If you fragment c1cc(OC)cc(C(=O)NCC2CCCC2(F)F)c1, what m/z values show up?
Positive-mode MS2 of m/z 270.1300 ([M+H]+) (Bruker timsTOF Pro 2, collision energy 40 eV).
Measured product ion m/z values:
30-100%: 107.050 135.045
5-30%: 77.039 92.026
0-5%: 79.055 99.061 109.065
